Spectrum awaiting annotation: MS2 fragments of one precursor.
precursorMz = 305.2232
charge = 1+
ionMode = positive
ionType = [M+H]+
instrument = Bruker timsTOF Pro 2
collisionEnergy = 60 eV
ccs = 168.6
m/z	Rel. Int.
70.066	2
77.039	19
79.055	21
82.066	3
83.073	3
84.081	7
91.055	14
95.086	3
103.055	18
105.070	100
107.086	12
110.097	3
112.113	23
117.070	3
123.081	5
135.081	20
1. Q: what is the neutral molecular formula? C18H28N2O2
2. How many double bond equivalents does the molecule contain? 6
3. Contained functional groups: amide; primary amine; benzene ring; piperidine
4. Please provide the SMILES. c1(OCCC(=O)N2CCCC(C(C)N)C2)ccc(C)c(C)c1
